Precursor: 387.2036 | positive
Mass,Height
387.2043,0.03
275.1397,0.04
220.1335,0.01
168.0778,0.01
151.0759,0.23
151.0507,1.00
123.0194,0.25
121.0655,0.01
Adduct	[M+H]+
Formula	C20H26N4O4
Fragments	151.0759 C9H11O2+, 151.0507 C7H7N2O2+, 123.0194 C5H3N2O2+
Rdbe	10
Smiles	COc1cc(CN2CCC(NC(=O)c3cnn4c3OCCC4)C2)cc(OC)c1
Instrument	Bruker timsTOF Pro 2
Collision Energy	40 eV
Ccs	199.8
